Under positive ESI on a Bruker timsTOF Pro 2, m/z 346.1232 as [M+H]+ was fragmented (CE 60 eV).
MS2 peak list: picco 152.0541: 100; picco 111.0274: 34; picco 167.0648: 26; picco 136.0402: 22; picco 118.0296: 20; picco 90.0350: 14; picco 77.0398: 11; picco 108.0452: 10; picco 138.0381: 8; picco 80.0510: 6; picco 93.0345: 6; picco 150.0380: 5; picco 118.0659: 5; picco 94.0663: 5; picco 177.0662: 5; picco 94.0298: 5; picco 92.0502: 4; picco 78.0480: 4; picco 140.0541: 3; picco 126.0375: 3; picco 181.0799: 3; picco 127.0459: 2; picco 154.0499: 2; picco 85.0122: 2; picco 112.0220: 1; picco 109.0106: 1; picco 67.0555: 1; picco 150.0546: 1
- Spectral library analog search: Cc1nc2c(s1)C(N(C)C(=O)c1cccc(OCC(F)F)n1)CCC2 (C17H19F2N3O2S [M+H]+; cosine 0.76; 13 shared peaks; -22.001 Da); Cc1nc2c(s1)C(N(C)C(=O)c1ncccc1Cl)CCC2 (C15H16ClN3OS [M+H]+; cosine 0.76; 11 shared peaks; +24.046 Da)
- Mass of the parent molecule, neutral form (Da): 345.1147
- Neutral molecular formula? C17H19N3O3S
- Formula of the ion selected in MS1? C17H20N3O3S+
- Proposed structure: Cc1nc2c(s1)C(N(C)C(=O)c1ccc(C(=O)O)c(C)n1)CCC2
